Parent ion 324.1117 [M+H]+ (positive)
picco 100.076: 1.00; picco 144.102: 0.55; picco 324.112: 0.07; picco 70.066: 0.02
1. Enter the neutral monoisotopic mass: 323.1037
2. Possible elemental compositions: C16H13F4N3 (-0.4 ppm), C10H15F2N5O5 (+0.9 ppm), C15H18ClN3O3 (+2.3 ppm), C15H18ClF4N (-6.1 ppm); 56 CHNOPSFCl formulas within 10 ppm
3. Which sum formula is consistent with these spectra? C15H18ClN3O3
4. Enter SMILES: OCCC1COCCN1Cc1nc(-c2ccc(Cl)cc2)no1
5. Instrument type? Bruker timsTOF Pro 2
6. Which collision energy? 20/40/60 eV combined
7. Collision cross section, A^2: 177.5
